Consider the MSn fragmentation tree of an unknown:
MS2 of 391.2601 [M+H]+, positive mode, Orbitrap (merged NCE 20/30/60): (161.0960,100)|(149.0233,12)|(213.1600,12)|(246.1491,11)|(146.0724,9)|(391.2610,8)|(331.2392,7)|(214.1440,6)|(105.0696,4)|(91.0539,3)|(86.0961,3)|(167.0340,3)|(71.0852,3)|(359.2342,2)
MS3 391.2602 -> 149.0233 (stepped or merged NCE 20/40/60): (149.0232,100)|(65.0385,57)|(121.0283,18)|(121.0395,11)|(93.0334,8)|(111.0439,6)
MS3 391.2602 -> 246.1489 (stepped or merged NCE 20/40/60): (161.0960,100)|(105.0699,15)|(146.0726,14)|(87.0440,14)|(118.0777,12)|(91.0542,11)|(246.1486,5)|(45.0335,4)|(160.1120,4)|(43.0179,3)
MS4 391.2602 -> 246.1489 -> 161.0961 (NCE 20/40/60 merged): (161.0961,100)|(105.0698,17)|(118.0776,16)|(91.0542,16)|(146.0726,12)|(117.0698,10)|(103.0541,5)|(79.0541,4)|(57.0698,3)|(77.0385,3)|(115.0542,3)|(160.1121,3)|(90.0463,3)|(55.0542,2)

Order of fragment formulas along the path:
C22H35N2O4+ -(C7H15NO2)-> C15H20NO2+ -(C4H7NO)-> C11H13O+
{"formula": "C22H34N2O4", "smiles": "COC(=O)C(CC(C)C)NC(=O)CCCNC(=O)c1ccc(C(C)(C)C)cc1"}
